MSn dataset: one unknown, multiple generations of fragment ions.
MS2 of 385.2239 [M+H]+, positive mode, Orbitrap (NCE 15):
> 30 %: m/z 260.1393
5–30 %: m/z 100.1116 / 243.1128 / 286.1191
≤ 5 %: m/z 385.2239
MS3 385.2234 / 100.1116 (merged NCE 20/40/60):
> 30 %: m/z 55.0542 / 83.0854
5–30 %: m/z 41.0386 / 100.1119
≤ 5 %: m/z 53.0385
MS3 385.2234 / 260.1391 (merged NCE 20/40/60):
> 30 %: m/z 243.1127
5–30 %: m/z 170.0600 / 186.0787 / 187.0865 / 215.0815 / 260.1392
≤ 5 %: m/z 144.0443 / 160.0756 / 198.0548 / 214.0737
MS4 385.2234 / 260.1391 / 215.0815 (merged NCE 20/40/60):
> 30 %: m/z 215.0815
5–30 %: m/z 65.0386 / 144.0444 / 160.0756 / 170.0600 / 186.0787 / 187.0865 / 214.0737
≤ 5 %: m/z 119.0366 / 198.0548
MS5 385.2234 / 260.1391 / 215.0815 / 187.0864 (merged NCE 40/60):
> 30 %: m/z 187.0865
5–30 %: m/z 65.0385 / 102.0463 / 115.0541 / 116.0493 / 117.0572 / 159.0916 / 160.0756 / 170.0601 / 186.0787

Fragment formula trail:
C21H29N4O3+, minus C15H15N3O3 gives C6H14N+
C21H29N4O3+, minus C7H11NO gives C14H18N3O2+, minus C2H7N gives C12H11N2O2+, minus CO gives C11H11N2O+
formula	C21H28N4O3
smiles	CCOc1ccc(-c2ccc(=O)n(CCNC(=O)NC3CCCCC3)n2)cc1
